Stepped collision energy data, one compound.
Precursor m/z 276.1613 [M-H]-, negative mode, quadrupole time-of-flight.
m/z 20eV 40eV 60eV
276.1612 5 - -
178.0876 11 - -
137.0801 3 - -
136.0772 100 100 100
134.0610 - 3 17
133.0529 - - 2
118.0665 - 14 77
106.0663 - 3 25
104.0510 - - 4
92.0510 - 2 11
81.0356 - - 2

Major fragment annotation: 178.0876 C10H12NO2-; 136.0772 C8H10NO-; 134.0610 C8H8NO-; 118.0665 C8H8N-; 106.0663 C7H8N-; 92.0510 C6H6N-. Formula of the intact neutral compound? C16H23NO3. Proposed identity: 2-(1-hydroxycyclohexyl)-N-[4-(2-hydroxyethyl)phenyl]acetamide. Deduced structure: O=C(CC1(O)CCCCC1)Nc1ccc(CCO)cc1.
